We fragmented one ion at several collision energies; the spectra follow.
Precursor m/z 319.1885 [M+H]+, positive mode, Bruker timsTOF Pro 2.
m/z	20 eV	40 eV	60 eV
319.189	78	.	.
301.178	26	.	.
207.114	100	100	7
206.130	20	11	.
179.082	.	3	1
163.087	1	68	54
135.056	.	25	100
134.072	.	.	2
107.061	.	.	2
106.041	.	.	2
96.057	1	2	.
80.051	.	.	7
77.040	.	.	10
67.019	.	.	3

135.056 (C7H7N2O+) becomes the base peak at high energy, while 207.114 (C11H15N2O2+) holds that role at low energy.
Question: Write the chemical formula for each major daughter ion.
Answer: 301.178 C15H21N6O+, 207.114 C11H15N2O2+, 206.130 C11H16N3O+, 163.087 C9H11N2O+, 135.056 C7H7N2O+
Question: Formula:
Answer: C15H22N6O2
Question: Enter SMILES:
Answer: CCn1nc(C(=O)NCc2nc(C)n[nH]2)c2c1C(C)OC(C)C2
